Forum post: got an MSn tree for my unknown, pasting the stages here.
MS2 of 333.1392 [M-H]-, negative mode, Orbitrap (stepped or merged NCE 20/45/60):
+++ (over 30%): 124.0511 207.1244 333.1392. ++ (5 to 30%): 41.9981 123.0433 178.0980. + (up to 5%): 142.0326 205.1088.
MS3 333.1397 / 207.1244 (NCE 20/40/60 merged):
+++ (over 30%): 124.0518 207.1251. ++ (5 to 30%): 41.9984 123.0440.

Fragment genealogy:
C16H21N4O2S-, minus C6H6OS gives C10H15N4O-
Which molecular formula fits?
C16H22N4O2S
Resolved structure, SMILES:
C1CC(n2nc(C3CC3)[nH]c2=O)CCN1C(=O)C12CSC(C1)C2
